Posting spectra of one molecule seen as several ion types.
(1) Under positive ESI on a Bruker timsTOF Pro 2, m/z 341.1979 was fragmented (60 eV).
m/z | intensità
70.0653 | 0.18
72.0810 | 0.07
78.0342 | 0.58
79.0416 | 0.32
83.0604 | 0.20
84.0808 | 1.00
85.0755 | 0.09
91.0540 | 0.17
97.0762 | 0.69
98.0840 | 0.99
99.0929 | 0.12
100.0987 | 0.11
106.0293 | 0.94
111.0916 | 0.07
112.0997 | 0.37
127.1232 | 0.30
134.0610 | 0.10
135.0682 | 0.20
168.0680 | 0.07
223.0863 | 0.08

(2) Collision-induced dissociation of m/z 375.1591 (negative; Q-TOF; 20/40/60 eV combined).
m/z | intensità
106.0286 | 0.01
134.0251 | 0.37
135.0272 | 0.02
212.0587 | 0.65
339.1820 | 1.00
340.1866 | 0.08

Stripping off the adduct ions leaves 340.1906 from 341.1979 as [M+H]+; 340.1897 from 375.1591 as [M+Cl]-.
Q: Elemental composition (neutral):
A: C19H24N4O2
Q: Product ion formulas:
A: from the [M+Cl]- precursor, 339.1820 C19H23N4O2-; 134.0251 C7H4NO2-
Q: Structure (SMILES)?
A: CN1CCN(CCOc2ccc(NC(=O)c3ccncc3)cc2)CC1
